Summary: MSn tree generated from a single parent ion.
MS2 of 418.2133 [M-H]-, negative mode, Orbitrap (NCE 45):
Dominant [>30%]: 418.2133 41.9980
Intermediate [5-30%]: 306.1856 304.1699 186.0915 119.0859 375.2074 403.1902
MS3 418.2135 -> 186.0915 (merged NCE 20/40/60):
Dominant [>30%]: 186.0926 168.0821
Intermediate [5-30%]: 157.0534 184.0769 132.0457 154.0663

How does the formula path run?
C25H28N3O3- -(C13H16N2O2)-> C12H12NO-
formula: C25H29N3O3
smiles: Cc1ccc(CC2CCN(C(=O)c3ccc(C4(C)NC(=O)NC4=O)cc3)CC2)cc1C
